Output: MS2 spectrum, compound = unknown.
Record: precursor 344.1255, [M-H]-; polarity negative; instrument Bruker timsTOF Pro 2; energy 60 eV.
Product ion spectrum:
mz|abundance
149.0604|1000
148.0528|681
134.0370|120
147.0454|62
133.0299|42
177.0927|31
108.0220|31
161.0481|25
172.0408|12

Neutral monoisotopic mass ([M-H]-): 344.1255 + 1.0073 = 345.1328 Da
65 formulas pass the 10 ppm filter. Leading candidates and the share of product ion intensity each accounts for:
C17H19N3O5 +0.9 ppm, 100%
C10H19N9O3S -1.1 ppm, 100%
C18H15N7O -3.0 ppm, 100%
Although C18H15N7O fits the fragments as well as C17H19N3O5 does, the formula is C17H19N3O5 (+0.9 ppm, RDBE 10).
Fragments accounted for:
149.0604 C9H9O2-, loss of C8H9N3O3
148.0528 C7H6N3O-, loss of C10H12O4
147.0454 C9H7O2-, loss of C8H11N3O3
134.0370 C6H4N3O-, loss of C11H14O4
133.0299 C8H5O2-, loss of C9H13N3O3
Parts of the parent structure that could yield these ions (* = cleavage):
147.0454 *Oc1cccc2c1OCC(*)C2
133.0299 *Oc1c(*)cccc1OCC
Conclusion: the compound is CCOc1cccc2c1OCC(C(=O)Nc1ccn(CC(=O)O)n1)C2, formula C17H19N3O5.
